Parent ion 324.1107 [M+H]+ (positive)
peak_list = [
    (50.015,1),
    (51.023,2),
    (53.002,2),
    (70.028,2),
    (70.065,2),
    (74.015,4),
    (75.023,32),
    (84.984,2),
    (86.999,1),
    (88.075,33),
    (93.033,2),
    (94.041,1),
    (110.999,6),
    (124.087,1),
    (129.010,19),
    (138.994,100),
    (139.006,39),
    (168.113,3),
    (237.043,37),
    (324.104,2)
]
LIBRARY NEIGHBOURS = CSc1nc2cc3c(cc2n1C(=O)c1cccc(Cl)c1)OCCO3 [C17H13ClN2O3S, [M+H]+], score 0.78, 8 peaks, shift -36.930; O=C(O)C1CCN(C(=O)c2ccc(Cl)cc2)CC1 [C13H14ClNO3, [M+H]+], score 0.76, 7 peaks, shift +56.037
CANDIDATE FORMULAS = C13H20ClF2N3S (-0.1 ppm), C15H18ClN3O3 (-0.8 ppm), C12H22Cl2F3NO (+1.1 ppm), C8H18ClN9OS (-2.9 ppm), C15H21Cl2F2N (+4.7 ppm); 28 CHNOPSFCl formulas within 5 ppm
FORMULA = C15H18ClN3O3
FRAGMENTS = 237.043 C11H10ClN2O2+, 138.994 C7H4ClO+, 110.999 C6H4Cl+, 88.075 C4H10NO+, 75.023 C6H3+
GROUPS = amide; benzene ring; morpholine; aryl chloride
SMILES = CC(CC(=O)N1CCOCC1)=NNC(=O)c1ccc(Cl)cc1
INSTRUMENT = Orbitrap ID-X, MSn scans merged into one pseudo-MS2
COLLISION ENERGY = NCE 15/20/40/60 merged
